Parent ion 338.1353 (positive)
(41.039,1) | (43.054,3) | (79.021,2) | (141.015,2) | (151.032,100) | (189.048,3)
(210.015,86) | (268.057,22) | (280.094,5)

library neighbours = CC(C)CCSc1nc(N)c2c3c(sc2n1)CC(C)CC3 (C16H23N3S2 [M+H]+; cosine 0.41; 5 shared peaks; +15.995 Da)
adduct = [M+H]+
formula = C16H23N3OS2
precursor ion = C16H24N3OS2+
smiles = c12nc(SCCC(C)C)nc(N)c1c1c(s2)COC(C)(C)C1
instrument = Orbitrap ID-X
collision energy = NCE 60%
